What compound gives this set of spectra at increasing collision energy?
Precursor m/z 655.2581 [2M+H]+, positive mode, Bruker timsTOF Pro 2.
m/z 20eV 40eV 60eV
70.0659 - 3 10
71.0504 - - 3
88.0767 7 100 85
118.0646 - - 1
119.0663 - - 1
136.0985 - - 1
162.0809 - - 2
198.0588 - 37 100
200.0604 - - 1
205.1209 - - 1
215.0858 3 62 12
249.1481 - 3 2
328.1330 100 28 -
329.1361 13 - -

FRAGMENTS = 198.0588 C9H12NO2S+; 88.0767 C4H10NO+; 70.0659 C4H8N+
FORMULA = C14H21N3O4S
SMILES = CN(c1cccc(CNC(=O)NC2CC(O)C2)c1)S(C)(=O)=O
